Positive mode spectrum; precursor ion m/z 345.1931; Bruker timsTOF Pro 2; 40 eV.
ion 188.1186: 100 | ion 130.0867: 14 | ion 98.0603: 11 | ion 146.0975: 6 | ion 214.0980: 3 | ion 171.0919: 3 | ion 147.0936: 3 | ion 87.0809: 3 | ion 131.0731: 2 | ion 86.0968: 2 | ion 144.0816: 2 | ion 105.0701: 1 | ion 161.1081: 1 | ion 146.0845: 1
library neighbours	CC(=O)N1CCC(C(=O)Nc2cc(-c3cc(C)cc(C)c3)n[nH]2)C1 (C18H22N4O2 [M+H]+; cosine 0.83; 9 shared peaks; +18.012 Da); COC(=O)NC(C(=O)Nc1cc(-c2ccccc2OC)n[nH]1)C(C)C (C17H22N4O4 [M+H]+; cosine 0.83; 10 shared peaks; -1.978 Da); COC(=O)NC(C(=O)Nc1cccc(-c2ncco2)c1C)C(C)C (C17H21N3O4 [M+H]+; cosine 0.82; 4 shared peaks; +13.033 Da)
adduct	[M+H]+
formula	C18H24N4O3
groups	amide, methoxy, carbamate, benzene ring, pyrazole
smiles	COC(=O)NC(C(=O)Nc1cc(-c2cc(C)cc(C)c2)n[nH]1)C(C)C
